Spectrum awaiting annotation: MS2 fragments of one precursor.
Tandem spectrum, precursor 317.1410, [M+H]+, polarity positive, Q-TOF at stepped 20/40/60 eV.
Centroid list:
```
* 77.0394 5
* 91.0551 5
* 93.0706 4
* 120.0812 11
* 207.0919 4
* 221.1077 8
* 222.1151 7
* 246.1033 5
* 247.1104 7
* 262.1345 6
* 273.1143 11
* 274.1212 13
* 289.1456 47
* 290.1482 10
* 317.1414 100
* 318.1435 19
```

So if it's [M+H]+, the molecule itself is 317.1410 - 1.0073 = 316.1337 Da.
Entry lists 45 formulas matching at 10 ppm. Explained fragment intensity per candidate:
C16H17FN4O2 +0.5 ppm, 75%
C19H16N4O +4.2 ppm, 82%
C9H14F2N10O +5.4 ppm, 82%
C11H20N6O3S +6.2 ppm, 82%
Tie-break: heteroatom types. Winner C19H16N4O (+4.2 ppm, RDBE 14); runner-up C9H14F2N10O needs more element kinds.
My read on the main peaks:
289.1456 C18H17N4+, loss of carbon monoxide (CO)
273.1143 C17H13N4+, loss of C2H4O
222.1151 C15H14N2+, loss of C4H3N2O
221.1077 C15H13N2+, loss of C4H4N2O
77.0394 C6H5+, loss of C13H12N4O; phenyl
In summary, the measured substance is [nH]1c(-c2ccc(Oc3cnccn3)cc2)nc2cc(C)c(C)cc12, of composition C19H16N4O.
Exact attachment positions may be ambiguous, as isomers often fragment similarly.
